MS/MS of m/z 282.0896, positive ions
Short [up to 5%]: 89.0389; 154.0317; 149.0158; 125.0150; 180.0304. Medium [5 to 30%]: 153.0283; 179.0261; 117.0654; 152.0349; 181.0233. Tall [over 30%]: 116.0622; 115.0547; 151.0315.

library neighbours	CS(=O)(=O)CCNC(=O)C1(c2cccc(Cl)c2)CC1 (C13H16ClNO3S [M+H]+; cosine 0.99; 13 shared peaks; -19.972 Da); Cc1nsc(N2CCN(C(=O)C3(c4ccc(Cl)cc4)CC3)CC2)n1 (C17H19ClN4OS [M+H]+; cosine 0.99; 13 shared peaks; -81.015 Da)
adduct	[M+H]+
candidate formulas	C7H16ClN7OS (-0.8 ppm), C15H11F4N (-1.6 ppm), C14H16ClNO3 (+1.6 ppm), C6H14F3N3O6 (-4.1 ppm), C7H13ClFN7O2 (+7.1 ppm); 32 CHNOPSFCl formulas within 10 ppm
formula	C14H16ClNO3
fragments	179.0261 C10H8ClO+, 151.0315 C9H8Cl+, 116.0622 C9H8+, 115.0547 C9H7+, 89.0389 C7H5+
rdbe	7
groups	carboxylic acid, amide, benzene ring, aryl chloride
smiles	CCN(CC(=O)O)C(=O)C1(c2cccc(Cl)c2)CC1
instrument	Bruker timsTOF Pro 2
collision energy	20/40/60 eV combined
ccs	161.5
